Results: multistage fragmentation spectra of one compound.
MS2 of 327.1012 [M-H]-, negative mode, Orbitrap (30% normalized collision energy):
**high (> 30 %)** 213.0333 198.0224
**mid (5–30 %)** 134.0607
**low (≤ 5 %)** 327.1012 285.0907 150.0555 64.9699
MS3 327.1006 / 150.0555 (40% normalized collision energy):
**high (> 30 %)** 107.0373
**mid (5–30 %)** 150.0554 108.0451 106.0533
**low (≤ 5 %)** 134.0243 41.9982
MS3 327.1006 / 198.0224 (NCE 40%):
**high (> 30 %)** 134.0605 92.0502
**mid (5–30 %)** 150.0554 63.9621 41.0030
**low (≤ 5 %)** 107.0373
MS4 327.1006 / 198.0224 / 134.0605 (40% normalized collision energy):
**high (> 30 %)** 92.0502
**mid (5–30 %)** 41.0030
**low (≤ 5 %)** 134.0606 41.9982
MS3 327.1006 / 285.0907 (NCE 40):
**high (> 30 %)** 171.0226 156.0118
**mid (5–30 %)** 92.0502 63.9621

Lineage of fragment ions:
C14H19N2O5S-, minus C6H11NO2 gives C8H8NO3S-, minus O2S gives C8H8NO-
C14H19N2O5S-, minus C2H2O gives C12H17N2O4S-
1. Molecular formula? C14H20N2O5S
2. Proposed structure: CC(=O)Nc1ccc(S(=O)(=O)NC(CC(C)C)C(=O)O)cc1
